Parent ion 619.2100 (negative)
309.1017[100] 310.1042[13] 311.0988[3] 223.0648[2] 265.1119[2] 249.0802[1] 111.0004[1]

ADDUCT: [2M-H]-
NEUTRAL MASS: 310.1084
FORMULA: C15H19ClN2O3
RDBE: 7
SMILES: O=C(O)CCCN1CCN(C(=O)c2ccc(Cl)cc2)CC1
INSTRUMENT: Bruker timsTOF Pro 2
COLLISION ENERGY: stepped 20/40/60 eV
CCS: 242.8
